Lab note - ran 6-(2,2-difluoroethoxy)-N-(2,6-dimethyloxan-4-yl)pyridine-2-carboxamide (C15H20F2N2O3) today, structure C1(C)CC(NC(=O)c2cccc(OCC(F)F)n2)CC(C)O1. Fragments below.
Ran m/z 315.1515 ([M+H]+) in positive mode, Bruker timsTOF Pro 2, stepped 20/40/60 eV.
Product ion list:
Large (over 30%)	158.042, 186.037, 203.064, 315.153
Medium (5 to 30%)	93.022, 94.029, 95.086, 176.053, 229.079, 273.104
Small (up to 5%)	69.072, 113.097, 204.048, 255.094
Collision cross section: 172.7
